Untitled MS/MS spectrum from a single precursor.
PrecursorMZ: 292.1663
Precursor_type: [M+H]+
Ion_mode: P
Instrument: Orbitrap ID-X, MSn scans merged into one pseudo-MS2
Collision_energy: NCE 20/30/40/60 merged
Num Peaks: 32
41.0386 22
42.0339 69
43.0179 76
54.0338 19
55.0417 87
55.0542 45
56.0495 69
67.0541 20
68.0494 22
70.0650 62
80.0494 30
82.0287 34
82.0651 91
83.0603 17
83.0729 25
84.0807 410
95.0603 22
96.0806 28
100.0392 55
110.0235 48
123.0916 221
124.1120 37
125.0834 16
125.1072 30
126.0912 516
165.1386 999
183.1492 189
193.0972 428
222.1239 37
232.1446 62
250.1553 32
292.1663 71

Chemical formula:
C15H21N3O3
Which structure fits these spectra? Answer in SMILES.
c1(CC(=O)N2CCCC2CN(C(C)=O)C2CC2)ccon1
